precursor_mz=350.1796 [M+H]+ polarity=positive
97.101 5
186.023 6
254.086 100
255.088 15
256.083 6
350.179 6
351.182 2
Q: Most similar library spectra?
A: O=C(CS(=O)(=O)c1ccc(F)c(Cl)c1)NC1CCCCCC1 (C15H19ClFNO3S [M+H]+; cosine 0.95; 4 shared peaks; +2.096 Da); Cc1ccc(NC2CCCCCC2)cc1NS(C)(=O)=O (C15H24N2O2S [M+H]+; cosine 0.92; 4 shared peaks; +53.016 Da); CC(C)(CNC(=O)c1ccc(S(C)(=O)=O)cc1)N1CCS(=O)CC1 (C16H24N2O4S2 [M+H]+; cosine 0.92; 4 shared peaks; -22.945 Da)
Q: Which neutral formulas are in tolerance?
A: C19H25ClFN3 (+0.6 ppm), C19H27NO3S (+3.3 ppm), C14H28ClN5OS (+5.8 ppm), C14H25F2N5OS (-7.1 ppm), C10H26F2N5O4P (+9.4 ppm); 35 CHNOPSFCl formulas within 10 ppm
Q: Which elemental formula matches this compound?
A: C19H27NO3S
Q: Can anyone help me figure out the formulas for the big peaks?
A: 254.086 C12H16NO3S+, 186.023 C7H8NO3S+, 97.101 C7H13+
Q: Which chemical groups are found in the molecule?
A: amide, sulfone, benzene ring
Q: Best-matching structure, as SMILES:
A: C1(S(=O)(=O)c2ccc(C(=O)NC3(C)CCCCC3)cc2)CCCC1
Q: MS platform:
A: Bruker timsTOF Pro 2
Q: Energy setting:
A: 20 eV
Q: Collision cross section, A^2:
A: 194.6
